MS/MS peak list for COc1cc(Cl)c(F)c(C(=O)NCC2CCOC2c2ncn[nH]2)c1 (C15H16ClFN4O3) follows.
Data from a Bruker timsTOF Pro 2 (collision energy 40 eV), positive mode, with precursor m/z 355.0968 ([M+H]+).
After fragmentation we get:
Major (> 30 %): 186.9963 [C8H5ClFO2+] 122.0721 | Moderate (5–30 %): 152.0826 140.0824 134.0720 124.0877 110.0718 [C5H8N3+] 83.0494 [C5H7O+] 159.0014 [C7H5ClFO+] | Minor (≤ 5 %): 95.0612 96.0198 82.0403 [C3H4N3+] 78.0339 [C5H4N+] 95.0299 [C6H4F+]
